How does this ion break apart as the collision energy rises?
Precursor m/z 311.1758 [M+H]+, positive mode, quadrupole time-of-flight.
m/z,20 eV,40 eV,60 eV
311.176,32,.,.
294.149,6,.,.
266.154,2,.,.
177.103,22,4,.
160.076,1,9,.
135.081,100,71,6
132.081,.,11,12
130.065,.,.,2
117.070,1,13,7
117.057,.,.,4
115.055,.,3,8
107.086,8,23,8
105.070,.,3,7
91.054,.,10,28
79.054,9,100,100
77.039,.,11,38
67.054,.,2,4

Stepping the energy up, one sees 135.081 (C9H11O+) lose its lead to 79.054 (C6H7+).
FRAGMENTS: 177.103 C10H13N2O+, 135.081 C9H11O+, 132.081 C9H10N+, 117.070 C9H9+, 107.086 C8H11+, 91.054 C7H7+, 79.054 C6H7+, 77.039 C6H5+
FORMULA: C19H22N2O2
SMILES: NC(=O)C1Cc2ccccc2N(C(=O)C2C3C4CCC(C4)C23)C1
